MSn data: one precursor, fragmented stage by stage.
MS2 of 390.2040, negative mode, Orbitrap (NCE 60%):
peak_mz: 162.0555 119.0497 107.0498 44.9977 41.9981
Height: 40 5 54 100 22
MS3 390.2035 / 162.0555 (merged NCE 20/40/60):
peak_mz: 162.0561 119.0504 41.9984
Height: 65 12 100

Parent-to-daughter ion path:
C20H28N3O5-, minus C11H20N2O3 gives C9H8NO2-
1. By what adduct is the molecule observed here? [M+HCOO]-
2. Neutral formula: C19H27N3O3
3. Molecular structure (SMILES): O=C(NCCc1cccc(O)c1)N1CCC(C(=O)N2CCCC2)CC1
